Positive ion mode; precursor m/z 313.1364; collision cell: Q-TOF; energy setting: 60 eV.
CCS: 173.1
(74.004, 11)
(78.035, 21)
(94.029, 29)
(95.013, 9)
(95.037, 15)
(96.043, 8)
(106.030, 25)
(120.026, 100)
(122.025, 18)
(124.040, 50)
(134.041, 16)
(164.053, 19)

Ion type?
[M+H]+
What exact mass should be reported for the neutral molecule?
312.1285
Which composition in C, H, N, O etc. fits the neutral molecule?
C15H18F2N2O3
Total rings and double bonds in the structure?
7
Structure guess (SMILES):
O=C(c1ccc(OCC2CC2)nc1)N1CCOCC(F)(F)C1
